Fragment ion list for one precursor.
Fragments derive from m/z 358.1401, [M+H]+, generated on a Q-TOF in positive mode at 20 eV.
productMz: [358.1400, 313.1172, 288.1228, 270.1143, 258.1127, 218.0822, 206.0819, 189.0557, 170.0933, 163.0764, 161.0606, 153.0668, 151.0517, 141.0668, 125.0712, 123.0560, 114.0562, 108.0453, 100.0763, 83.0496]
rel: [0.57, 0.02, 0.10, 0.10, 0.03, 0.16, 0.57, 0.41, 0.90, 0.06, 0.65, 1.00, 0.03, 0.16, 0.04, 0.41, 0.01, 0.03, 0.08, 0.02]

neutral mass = 357.1325
precursor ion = C18H20N3O5+
fragments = 170.0933 C7H12N3O2+; 161.0606 C10H9O2+; 153.0668 C7H9N2O2+
formula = C18H19N3O5
rdbe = 11
groups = amide, methoxy, benzene ring, furan
smiles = c1cc2c(CC(=O)NC3(c4ncon4)CCOCC3)coc2cc1OC
